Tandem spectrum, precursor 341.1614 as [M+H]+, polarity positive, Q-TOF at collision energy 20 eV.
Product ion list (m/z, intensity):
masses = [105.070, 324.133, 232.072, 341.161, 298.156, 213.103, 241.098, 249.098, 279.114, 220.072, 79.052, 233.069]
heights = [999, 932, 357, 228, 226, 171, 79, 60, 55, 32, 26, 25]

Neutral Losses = H3N (ammonia) to 324.133
Formula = C18H20N4O3
Smiles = Cc1ccc(CN2C(=O)CCC2C(=O)Nc2c[nH]c(C(N)=O)c2)cc1
